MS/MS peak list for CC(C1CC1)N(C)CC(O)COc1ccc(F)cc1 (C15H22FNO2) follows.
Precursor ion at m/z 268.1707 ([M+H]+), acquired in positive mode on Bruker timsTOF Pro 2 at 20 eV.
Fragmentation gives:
       m/z     I(rel)
=====================
   69.0703        167
   88.0759         37
  112.1129         28
  151.0558         75
  182.0981         81
  200.1087        999
  212.1083         80
  268.1708        765
